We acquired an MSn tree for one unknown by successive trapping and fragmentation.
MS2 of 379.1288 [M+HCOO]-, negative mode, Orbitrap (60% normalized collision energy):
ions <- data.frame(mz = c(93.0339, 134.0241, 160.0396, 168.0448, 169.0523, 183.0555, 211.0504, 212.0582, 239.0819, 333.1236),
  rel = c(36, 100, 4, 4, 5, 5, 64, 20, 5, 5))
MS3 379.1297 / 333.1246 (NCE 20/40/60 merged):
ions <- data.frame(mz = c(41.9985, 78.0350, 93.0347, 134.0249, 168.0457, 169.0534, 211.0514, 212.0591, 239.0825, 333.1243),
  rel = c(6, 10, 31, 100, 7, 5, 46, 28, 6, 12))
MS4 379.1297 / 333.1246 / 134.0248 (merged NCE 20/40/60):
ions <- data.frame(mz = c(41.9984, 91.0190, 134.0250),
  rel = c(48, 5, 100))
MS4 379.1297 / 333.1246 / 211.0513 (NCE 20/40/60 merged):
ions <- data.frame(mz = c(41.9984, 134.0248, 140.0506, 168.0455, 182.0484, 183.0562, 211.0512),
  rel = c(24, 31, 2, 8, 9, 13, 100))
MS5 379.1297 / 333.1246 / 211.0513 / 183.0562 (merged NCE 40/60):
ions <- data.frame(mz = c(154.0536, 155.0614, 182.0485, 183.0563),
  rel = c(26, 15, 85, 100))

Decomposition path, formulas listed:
C21H19N2O5-, minus CH2O2 gives C20H17N2O3-, minus C13H13NO gives C7H4NO2-
C21H19N2O5-, minus CH2O2 gives C20H17N2O3-, minus C8H10O gives C12H7N2O2-, minus CO gives C11H7N2O-
Q: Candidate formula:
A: C20H18N2O3
Q: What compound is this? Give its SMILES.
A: O=C(Nc1cccc(OCCOc2ccccc2)c1)c1cccnc1
Q: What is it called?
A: N-[3-(2-phenoxyethoxy)phenyl]nicotinamide
